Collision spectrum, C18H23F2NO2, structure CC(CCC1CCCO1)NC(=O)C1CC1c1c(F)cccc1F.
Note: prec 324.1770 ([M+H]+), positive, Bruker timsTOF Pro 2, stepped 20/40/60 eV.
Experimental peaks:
71.0493 (3, C4H7O+), 109.1017 (9, C8H13+), 126.1283 (6, C8H16N+), 127.0362 (62, C7H5F2+), 127.1133 (10, C8H15O+), 133.0456 (33), 144.1390 (21, C8H18NO+), 151.0363 (7, C9H5F2+), 153.0519 (43, C9H7F2+), 181.0468 (71, C10H7F2O+), 198.0734 (28, C10H10F2NO+), 224.0889 (8, C12H12F2NO+), 306.1676 (6, C18H22F2NO+), 324.1776 (100, C18H24F2NO2+)
Collision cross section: 178.0
